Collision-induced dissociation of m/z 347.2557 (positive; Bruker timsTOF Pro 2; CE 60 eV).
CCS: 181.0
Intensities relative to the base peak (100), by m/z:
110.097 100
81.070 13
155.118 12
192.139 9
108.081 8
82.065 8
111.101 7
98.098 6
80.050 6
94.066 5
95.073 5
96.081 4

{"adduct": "[M+H]+", "formula": "C18H30N6O", "groups": "amide; tertiary amine; piperidine; pyrrolidine", "smiles": "C1CC(C)N(Cc2cnnn2C)CC1NC(=O)C12CCCN(CC1)C2", "name": "N-{6-methyl-1-[(1-methyl-1H-1,2,3-triazol-5-yl)methyl]piperidin-3-yl}-1-azabicyclo[3.2.1]octane-5-carboxamide"}
